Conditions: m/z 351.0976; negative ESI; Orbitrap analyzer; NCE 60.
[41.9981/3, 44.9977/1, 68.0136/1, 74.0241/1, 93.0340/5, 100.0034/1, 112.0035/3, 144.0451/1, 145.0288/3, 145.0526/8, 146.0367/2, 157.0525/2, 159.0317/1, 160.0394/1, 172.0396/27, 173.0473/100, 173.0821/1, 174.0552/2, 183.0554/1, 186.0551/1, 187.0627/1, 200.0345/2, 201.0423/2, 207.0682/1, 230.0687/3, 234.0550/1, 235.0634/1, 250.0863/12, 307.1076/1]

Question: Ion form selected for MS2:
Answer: [M-H]-
Question: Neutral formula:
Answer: C19H16N2O5
Question: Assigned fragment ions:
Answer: 250.0863 C16H12NO2-, 173.0473 C10H7NO2-, 172.0396 C10H6NO2-
Question: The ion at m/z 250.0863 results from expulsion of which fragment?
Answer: C3H3NO3
Question: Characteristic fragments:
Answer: 41.9981 = cyanate
Question: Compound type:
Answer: Amino acids, peptides, and analogues
Question: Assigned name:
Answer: Roxadustat
Question: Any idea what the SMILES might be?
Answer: Cc1nc(C(=O)NCC(=O)O)c(O)c2ccc(Oc3ccccc3)cc12
